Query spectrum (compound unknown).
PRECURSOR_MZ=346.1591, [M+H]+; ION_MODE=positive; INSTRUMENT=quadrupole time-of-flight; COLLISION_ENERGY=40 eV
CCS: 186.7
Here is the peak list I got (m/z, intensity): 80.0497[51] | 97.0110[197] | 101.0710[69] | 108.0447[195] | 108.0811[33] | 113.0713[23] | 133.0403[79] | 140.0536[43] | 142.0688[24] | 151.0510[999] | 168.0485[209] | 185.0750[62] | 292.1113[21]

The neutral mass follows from [M+H]+ as 346.1591 - 1.0073 = 345.1518 Da.
Of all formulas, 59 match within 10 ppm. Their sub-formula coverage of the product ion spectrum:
C15H24FN3O3S -1.2 ppm, 99%
C18H23N3O2S +2.1 ppm, 99%
C11H20FN9OS +6.6 ppm, 100%
Parsimony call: C18H23N3O2S (+2.1 ppm, RDBE 9) beats C11H20FN9OS, which covers the fragments equally but needs more heteroatom kinds.
Fragment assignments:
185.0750 C8H13N2OS+, loss of C10H11NO
168.0485 C8H10NOS+, loss of C10H14N2O
151.0510 C7H7N2O2+, loss of C11H17NS
133.0403 C7H5N2O+, loss of C11H19NOS
108.0447 C6H6NO+, loss of C12H18N2OS
101.0710 C4H9N2O+, loss of C14H15NOS
97.0110 C5H5S+, loss of C13H19N3O2
The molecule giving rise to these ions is CCN(Cc1cccs1)C(=O)NCc1ccc(OCC2CC2)nc1 (C18H23N3O2S).
